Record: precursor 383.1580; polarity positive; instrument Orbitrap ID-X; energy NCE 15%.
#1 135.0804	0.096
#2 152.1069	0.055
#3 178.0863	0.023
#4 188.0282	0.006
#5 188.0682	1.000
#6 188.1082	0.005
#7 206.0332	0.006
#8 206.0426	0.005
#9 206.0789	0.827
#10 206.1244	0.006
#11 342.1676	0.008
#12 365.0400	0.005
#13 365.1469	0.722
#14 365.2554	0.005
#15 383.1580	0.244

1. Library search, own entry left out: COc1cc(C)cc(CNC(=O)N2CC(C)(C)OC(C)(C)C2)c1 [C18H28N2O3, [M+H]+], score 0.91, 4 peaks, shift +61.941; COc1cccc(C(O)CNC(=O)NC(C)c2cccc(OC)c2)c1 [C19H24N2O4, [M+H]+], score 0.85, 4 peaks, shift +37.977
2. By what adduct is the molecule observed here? [M+H]+
3. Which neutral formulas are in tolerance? C19H21F3N2O3 (+0.8 ppm), C14H25ClF2N6S (-2.8 ppm), C13H22F3N6O2P (+3.5 ppm), C16H22N4O7 (+4.9 ppm); 54 CHNOPSFCl formulas within 5 ppm
4. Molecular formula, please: C19H21F3N2O3
5. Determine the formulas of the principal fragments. 365.1469 C19H20F3N2O2+, 206.0789 C9H11F3NO+, 188.0682 C9H9F3N+
6. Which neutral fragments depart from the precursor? H2O (water) to 365.1469
7. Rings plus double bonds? 9
8. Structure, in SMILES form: N(CC(O)c1ccc(C(F)(F)F)cc1)C(=O)NCCc1ccc(OC)cc1
